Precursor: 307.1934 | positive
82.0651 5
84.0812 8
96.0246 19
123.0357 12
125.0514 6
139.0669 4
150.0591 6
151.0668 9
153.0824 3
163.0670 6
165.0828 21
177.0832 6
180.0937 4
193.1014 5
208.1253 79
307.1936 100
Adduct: [M+H]+
Formula: C16H23FN4O
Fragments: 208.1253 C11H15FN3+, 165.0828 C9H10FN2+, 163.0670 C9H8FN2+, 151.0668 C8H8FN2+, 150.0591 C8H7FN2+, 123.0357 C6H4FN2+, 96.0246 C5H3FN+, 84.0812 C5H10N+
Smiles: O=C(CN1CCCN(c2cncc(F)c2)CC1)N1CCCC1
Name: 2-[4-(5-fluoropyridin-3-yl)-1,4-diazepan-1-yl]-1-(pyrrolidin-1-yl)ethan-1-one
Instrument: Bruker timsTOF Pro 2
Collision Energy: 20/40/60 eV combined
Ccs: 171.9
